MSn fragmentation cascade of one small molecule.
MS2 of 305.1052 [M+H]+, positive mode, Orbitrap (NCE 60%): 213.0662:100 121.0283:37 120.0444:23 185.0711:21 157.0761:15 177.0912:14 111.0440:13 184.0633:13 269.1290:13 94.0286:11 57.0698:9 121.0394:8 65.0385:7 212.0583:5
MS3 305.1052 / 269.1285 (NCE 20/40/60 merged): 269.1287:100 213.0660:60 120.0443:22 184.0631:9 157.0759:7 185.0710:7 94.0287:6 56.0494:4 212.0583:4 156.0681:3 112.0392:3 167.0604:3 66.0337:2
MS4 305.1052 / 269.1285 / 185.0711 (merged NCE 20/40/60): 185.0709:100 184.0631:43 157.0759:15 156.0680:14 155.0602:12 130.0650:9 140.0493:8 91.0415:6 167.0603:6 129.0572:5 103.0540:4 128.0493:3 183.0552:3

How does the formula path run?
C16H18ClN2O2+, minus ClH gives C16H17N2O2+, minus C5H8O gives C11H9N2O+
Question: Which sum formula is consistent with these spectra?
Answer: C16H17ClN2O2
Question: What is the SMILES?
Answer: CCCCOc1cccc(C(=O)Nc2cccnc2Cl)c1
